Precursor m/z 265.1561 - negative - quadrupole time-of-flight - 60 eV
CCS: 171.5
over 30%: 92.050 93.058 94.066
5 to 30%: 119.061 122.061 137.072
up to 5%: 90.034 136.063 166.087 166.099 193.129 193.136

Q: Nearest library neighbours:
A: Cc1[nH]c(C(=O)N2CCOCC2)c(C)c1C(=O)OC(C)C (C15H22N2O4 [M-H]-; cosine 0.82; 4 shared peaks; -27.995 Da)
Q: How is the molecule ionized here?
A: [M-H]-
Q: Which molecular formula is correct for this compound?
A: C14H22N2O3
Q: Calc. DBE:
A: 5
Q: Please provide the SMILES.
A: Cc1c(C(=O)NC(C)(C)C)[nH]c(C)c1C(=O)OCC
